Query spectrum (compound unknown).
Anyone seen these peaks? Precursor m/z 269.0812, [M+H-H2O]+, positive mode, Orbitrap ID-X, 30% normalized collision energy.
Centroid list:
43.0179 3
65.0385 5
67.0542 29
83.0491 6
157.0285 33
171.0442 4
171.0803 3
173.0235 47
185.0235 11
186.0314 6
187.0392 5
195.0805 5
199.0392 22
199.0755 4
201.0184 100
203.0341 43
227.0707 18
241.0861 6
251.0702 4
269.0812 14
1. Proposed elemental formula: C16H14O5
2. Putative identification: Heraclenin
3. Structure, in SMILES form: CC1(C)OC1COc1c2occc2cc2ccc(=O)oc12
